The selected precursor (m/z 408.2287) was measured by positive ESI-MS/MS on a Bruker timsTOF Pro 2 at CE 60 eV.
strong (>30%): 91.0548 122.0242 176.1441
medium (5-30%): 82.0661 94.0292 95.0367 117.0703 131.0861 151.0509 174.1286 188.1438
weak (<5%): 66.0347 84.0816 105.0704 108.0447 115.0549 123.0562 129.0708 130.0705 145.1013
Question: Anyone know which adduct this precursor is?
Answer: [M+H]+
Question: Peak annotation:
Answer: 188.1438 C13H18N+; 176.1441 C12H18N+; 151.0509 C7H7N2O2+; 131.0861 C10H11+; 122.0242 C6H4NO2+; 117.0703 C9H9+; 94.0292 C5H4NO+; 91.0548 C7H7+
Question: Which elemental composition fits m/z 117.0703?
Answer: C9H9+
Question: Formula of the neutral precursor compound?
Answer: C24H29N3O3
Question: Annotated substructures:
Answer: amide, benzene ring, pyridine, piperidine
Question: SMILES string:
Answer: O=C(NCC(=O)N1CCC(Cc2ccccc2)CC1)c1ccnc(OC2CCC2)c1
